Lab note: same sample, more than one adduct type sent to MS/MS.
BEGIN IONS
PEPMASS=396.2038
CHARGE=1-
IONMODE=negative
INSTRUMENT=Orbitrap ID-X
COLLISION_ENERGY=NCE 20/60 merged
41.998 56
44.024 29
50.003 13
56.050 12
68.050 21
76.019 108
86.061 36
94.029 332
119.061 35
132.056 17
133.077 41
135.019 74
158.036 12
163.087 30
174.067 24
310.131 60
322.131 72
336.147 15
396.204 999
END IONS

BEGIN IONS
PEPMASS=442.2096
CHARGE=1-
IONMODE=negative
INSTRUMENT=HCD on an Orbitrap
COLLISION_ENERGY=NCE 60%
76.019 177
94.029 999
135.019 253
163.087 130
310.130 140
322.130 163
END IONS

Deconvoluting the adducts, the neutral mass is 397.2111 from 396.2038 as [M-H]-, 397.2114 from 442.2096 as [M+HCOO]-.
Which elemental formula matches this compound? C21H27N5O3
Major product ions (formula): from the [M-H]- precursor, 322.131 C17H16N5O2-, 310.131 C16H16N5O2-, 133.077 C8H9N2-, 76.019 C5H2N-, 41.998 CNO-
Structure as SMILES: CC1CN(c2ccc(NC(=O)c3ccc(N4CCOCC4)nc3)cn2)CC(C)O1
